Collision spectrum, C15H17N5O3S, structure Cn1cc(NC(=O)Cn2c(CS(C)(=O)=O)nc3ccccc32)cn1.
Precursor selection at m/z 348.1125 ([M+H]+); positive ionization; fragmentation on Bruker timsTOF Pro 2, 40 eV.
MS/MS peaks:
110.0719|3 C5H8N3+; 131.0610|27 C8H7N2+; 145.0766|7 C9H9N2+; 146.0844|100 C9H10N2+; 173.0714|3 C10H9N2O+; 240.1251|3 C13H14N5+
Ion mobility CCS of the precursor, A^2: 180.9
